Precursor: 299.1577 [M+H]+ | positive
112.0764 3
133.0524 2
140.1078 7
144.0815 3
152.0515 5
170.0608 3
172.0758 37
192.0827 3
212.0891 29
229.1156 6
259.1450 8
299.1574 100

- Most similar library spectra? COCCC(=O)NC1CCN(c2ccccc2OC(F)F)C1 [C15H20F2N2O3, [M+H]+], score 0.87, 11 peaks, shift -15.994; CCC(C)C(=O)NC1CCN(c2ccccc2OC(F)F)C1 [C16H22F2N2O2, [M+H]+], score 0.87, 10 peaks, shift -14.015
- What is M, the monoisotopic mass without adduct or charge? 298.1493
- From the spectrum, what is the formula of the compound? C15H20F2N2O2
- What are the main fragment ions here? 259.1450 C15H19N2O2+; 229.1156 C11H15F2N2O+; 212.0891 C11H12F2NO+; 172.0758 C11H10NO+; 140.1078 C8H14NO+
- Structural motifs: amide; aniline nitrogen; benzene ring; pyrrolidine
- Structure, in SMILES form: CC(C)C(=O)NC1CCN(c2ccccc2OC(F)F)C1
- MS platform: Bruker timsTOF Pro 2
- Energy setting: stepped 20/40/60 eV
- CCS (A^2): 161.8
